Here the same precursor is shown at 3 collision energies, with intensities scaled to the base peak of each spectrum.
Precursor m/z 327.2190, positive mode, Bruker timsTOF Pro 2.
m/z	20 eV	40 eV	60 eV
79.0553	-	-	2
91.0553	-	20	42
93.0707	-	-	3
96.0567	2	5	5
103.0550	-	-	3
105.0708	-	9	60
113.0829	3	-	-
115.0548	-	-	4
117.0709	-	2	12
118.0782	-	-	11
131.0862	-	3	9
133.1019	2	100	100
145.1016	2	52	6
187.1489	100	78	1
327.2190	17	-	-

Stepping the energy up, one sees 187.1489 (C14H19+) lose its lead to 133.1019 (C10H13+).
Adduct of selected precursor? [M+H]+. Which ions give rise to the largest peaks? 187.1489 C14H19+; 145.1016 C11H13+; 133.1019 C10H13+; 118.0782 C9H10+; 117.0709 C9H9+; 105.0708 C8H9+; 91.0553 C7H7+. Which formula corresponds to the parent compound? C19H26N4O. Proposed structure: CC(C)c1ccc(C2(C(=O)NC(C)c3nc[nH]n3)CCCC2)cc1.
